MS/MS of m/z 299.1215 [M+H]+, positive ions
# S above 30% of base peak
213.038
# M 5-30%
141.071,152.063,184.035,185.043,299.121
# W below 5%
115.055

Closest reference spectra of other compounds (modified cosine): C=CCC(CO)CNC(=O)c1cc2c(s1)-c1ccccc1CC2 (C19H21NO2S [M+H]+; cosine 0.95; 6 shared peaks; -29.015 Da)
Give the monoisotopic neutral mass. 298.1140
Which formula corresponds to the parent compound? C17H18N2OS
Formula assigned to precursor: C17H19N2OS+
What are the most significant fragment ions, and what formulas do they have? 213.038 C13H9OS+; 185.043 C12H9S+; 184.035 C12H8S+
Suggested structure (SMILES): NC1CCN(C(=O)c2cc3c(s2)-c2ccccc2CC3)C1
Compound: (3S)-1-{4H,5H-naphtho[1,2-b]thiophene-2-carbonyl}pyrrolidin-3-amine
Instrument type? Bruker timsTOF Pro 2
Which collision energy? 20/40/60 eV combined
CCS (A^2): 171.5
